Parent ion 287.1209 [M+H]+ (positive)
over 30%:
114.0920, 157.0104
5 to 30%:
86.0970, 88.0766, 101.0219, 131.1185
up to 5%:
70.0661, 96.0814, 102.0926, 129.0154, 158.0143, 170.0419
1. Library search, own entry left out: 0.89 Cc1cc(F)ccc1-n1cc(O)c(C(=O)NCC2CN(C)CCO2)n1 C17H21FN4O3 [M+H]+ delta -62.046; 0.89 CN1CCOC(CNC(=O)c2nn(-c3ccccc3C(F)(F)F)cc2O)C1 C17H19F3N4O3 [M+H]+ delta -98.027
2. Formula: C13H16F2N2O3
3. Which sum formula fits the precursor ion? C13H17F2N2O3+
4. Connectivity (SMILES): c1cc(F)c(OC)c(C(=O)NCC2CNCCO2)c1F
5. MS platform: Bruker timsTOF Pro 2
6. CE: 40 eV
